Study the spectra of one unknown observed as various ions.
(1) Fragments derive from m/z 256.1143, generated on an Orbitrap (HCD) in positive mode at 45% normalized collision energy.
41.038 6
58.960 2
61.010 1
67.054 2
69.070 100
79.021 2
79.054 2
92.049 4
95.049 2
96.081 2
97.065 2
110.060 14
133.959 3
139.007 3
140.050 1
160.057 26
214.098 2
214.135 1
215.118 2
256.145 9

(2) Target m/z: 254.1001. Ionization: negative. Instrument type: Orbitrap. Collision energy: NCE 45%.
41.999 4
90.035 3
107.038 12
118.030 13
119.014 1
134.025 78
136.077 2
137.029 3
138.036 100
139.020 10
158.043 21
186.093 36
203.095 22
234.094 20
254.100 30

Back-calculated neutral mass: 255.1070 from 256.1143 as [M+H]+, 255.1074 from 254.1001 as [M-H]-.
{"formula": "C13H15F2NO2", "fragments": "from the [M+H]+ precursor, 160.057 C7H8F2NO+, 110.060 C6H8NO+, 92.049 C6H6N+, 69.070 C5H9+, 41.038 C3H5+", "smiles": "O=C(Nc1ccc(OC(F)F)cc1)C1CCCC1"}
